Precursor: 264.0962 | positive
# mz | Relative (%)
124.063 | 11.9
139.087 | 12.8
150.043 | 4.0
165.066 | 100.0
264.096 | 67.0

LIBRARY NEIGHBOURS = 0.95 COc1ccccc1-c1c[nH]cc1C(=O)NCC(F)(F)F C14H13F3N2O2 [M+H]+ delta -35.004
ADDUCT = [M+H]+
NEUTRAL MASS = 263.0882
FORMULA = C10H12F3N3O2
FRAGMENTS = 165.066 C8H9N2O2+; 150.043 C7H6N2O2+; 139.087 C7H11N2O+; 124.063 C6H8N2O+
NAME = 1-(2-methoxy-5-methylpyridin-3-yl)-3-(2,2,2-trifluoroethyl)urea
SMILES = COc1ncc(C)cc1NC(=O)NCC(F)(F)F
INSTRUMENT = Bruker timsTOF Pro 2
COLLISION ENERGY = 20 eV
CCS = 158.6
